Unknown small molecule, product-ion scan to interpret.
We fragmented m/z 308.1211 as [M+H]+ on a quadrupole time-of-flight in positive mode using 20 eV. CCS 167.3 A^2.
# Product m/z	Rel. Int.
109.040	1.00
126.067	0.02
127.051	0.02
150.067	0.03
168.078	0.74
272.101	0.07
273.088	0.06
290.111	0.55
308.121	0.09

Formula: C15H15F2N3O2. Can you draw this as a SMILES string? Cn1cnc(C(=O)N2CC(O)CC2c2ccc(F)c(F)c2)c1.
